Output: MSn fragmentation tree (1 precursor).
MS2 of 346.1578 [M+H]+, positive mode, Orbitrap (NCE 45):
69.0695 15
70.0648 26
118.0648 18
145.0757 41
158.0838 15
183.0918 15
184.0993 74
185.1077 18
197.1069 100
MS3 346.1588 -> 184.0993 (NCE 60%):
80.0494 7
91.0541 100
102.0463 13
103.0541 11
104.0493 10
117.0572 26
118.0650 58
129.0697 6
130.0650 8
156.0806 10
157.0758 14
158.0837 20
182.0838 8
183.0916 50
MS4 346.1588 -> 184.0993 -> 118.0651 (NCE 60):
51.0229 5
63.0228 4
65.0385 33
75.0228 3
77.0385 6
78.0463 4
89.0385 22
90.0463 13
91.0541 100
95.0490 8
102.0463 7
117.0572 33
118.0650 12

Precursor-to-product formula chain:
C18H24N3O2S+ -(C6H12NO2S)-> C12H12N2+
- Formula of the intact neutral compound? C18H23N3O2S
- Structure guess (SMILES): O=S(=O)(CCC1CC1)N1CCCC1c1ncc(-c2ccccc2)[nH]1
